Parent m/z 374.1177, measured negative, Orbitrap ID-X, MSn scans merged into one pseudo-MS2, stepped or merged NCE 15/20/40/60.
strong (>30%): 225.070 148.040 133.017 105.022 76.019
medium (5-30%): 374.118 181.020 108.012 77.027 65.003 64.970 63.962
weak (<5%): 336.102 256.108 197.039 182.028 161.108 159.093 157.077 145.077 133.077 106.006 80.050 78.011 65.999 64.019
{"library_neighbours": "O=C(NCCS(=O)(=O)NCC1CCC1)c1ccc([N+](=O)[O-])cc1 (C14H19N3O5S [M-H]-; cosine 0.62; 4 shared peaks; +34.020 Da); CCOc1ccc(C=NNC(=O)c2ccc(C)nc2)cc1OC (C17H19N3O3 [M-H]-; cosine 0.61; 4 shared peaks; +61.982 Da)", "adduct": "[M-H]-", "formula": "C18H21N3O4S", "groups": "amide; methoxy; sulfonamide; benzene ring; pyridine", "smiles": "CCNS(=O)(=O)c1ccc2c(c1)N(C(=O)Cc1ccc(OC)cn1)CC2"}
